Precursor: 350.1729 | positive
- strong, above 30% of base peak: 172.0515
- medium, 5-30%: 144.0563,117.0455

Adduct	[M+H]+
Formula	C18H19N7O
Fragments	172.0515 C9H6N3O+; 144.0563 C8H6N3+; 117.0455 C7H5N2+
Smiles	c1ccc(N2CCCN(C(=O)c3ccc(-n4cccn4)nc3)CC2)nn1
Instrument	Bruker timsTOF Pro 2
Collision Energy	40 eV
Ccs	181.2
